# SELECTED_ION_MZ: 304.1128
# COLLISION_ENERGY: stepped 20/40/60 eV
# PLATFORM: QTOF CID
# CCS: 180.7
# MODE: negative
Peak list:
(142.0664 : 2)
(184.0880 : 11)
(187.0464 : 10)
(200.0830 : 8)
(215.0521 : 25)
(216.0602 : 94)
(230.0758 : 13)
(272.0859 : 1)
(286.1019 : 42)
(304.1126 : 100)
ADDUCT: [M-H]-
FORMULA: C15H19N3O2S
SMILES: COCC(O)CSc1n[nH]c(-c2ccc3c(c2)CCC3)n1
NAME: (2R)-1-{[5-(2,3-dihydro-1H-inden-5-yl)-1H-1,2,4-triazol-3-yl]sulfanyl}-3-methoxypropan-2-ol
